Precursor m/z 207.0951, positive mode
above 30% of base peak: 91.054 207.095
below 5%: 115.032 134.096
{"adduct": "[M+H]+", "neutral_mass": "206.0878", "formula": "C11H14N2S", "fragments": "134.096 C9H12N+, 115.032 C4H7N2S+, 91.054 C7H7+", "smiles": "CSC1=NCCN1Cc1ccccc1", "instrument": "Orbitrap ID-X", "collision_energy": "NCE 20%"}
